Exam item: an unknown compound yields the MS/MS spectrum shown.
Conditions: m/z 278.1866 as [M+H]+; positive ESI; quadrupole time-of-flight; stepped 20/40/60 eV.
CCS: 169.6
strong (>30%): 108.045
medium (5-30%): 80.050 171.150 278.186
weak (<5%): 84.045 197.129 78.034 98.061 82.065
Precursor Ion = C15H24N3O2+
Formula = C15H23N3O2
Smiles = Cc1cc[nH]c1C(=O)NC1CCC(=O)NC1C(C)(C)C
Name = N-[(2S,3R)-2-tert-butyl-6-oxopiperidin-3-yl]-3-methyl-1H-pyrrole-2-carboxamide
